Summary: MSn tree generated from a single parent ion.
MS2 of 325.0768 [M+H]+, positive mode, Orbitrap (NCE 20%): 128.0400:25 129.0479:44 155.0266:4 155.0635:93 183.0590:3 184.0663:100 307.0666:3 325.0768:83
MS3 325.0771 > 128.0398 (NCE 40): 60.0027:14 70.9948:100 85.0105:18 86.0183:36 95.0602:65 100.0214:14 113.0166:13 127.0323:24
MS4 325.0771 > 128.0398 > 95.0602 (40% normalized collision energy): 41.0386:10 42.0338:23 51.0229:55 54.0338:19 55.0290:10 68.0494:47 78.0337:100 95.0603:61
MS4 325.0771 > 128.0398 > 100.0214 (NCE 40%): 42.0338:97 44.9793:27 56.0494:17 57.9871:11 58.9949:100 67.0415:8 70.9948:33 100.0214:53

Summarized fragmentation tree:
C15H18ClN2O2S+ -(C10H10ClO2)-> C5H8N2S+ -(HS)-> C5H7N2+
C15H18ClN2O2S+ -(C10H10ClO2)-> C5H8N2S+ -(CH2N)-> C4H6NS+
{"formula": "C15H17ClN2O2S", "smiles": "c1cc(Cl)cc(C)c1OC(C)C(=O)Nc1nc(C)c(C)s1"}
